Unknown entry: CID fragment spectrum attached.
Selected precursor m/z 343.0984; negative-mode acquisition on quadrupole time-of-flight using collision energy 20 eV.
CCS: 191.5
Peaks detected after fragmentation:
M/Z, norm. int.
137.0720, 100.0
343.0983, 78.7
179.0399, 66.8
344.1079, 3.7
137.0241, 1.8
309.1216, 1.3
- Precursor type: [M-H]-
- Which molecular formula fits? C15H16N6O2S
- Annotation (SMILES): s1cc(-c2cnn(C)c2)nc1NC(=O)c1c(C)c(C)nn(C)c1=O
